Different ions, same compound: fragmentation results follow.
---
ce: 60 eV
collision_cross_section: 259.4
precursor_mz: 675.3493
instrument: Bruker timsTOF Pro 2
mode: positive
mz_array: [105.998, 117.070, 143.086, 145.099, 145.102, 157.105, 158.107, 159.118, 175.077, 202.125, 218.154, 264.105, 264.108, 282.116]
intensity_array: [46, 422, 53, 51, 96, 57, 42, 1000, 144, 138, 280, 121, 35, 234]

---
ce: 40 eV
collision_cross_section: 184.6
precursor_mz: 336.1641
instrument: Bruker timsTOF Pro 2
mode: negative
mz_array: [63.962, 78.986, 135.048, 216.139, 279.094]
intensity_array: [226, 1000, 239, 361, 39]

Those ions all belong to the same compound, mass 337.1710 from 675.3493 as [2M+H]+, 337.1714 from 336.1641 as [M-H]-.
1. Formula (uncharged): C18H27NO3S
2. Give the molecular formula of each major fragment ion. from the [M-H]- precursor, 279.094 C14H17NO3S-, 216.139 C14H18NO-, 135.048 C5H11O2S-, 78.986 CH3O2S-, 63.962 O2S-
3. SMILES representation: CC1(CNC(=O)CS(=O)(=O)C(C)(C)C)CCCc2ccccc21
